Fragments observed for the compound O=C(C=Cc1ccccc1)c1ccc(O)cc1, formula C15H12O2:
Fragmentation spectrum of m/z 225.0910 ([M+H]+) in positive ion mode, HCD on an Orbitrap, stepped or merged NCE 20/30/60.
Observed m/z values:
BIG PEAKS, 30-100%: [103.054,121.028,131.049,225.091]
MID-SIZE PEAKS, 5-30%: [65.038,95.049,111.044,147.044]
